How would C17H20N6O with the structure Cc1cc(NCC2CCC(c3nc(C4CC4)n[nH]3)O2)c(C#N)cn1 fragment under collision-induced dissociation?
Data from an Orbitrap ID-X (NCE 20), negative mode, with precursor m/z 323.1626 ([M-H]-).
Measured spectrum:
132.056=11 (C7H6N3-),134.072=3 (C7H8N3-),136.051=3 (C6H6N3O-),148.087=16 (C8H10N3-),174.067=31 (C9H8N3O-),196.087=2 (C12H10N3-),305.151=9 (C17H17N6-),323.162=100 (C17H19N6O-)
